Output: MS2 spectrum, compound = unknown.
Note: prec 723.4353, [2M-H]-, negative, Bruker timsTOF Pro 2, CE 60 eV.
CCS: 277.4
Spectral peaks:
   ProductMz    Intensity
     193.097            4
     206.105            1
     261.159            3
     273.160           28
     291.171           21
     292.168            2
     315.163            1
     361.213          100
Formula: C20H30N2O4
Smiles: CC(C)Cc1cc(C(=O)N2CCCC2C2COCCC2(C)O)cc(O)n1
